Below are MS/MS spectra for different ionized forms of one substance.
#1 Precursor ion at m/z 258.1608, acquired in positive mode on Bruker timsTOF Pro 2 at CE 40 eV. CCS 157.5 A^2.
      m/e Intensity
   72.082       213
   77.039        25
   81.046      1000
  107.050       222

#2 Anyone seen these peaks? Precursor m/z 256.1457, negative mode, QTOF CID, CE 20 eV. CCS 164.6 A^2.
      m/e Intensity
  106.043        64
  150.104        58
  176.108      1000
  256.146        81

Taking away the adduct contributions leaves 257.1535 from 258.1608 as [M+H]+, 257.1530 from 256.1457 as [M-H]-.
1. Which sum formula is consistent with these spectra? C15H19N3O
2. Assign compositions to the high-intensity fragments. from the [M-H]- precursor, 176.108 C11H14NO-, 150.104 C8H12N3-, 106.043 C5H4N3-
3. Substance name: 4-[(1H-imidazol-4-yl)methyl]-2,2-dimethyl-2,3,4,5-tetrahydro-1,4-benzoxazepine
4. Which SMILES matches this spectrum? [nH]1cnc(CN2Cc3ccccc3OC(C)(C)C2)c1
